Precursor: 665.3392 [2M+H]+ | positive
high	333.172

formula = C17H21FN4O2
rdbe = 9
instrument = Bruker timsTOF Pro 2
collision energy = 40 eV
ccs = 258.8
